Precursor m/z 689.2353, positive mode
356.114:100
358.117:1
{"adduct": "[2M+Na]+", "formula": "C18H15N5O2", "precursor_ion": "C36H30N10NaO4+", "instrument": "Bruker timsTOF Pro 2", "collision_energy": "stepped 20/40 eV", "ccs": "259.7"}
